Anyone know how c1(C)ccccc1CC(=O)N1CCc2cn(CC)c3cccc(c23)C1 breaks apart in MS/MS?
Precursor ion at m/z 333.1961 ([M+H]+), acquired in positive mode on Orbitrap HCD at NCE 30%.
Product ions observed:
333.1957,29%
201.1384,100%
200.1304,3%
184.1119,33%
174.1277,11%
172.1120,52%
158.0972,2%
105.0696,22%
